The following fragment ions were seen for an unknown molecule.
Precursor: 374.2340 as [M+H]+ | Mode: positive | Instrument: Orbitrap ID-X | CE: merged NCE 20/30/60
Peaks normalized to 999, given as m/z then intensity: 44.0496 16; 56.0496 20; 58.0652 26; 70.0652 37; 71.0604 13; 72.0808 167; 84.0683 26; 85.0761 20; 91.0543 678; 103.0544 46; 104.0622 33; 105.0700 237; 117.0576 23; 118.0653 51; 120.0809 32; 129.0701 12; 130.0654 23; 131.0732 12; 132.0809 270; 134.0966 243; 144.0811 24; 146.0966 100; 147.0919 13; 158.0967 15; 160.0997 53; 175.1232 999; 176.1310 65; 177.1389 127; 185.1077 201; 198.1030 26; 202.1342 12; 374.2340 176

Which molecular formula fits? C23H27N5. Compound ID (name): SANT-1. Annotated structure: Cc1nn(-c2ccccc2)c(C)c1C=NN1CCN(Cc2ccccc2)CC1.
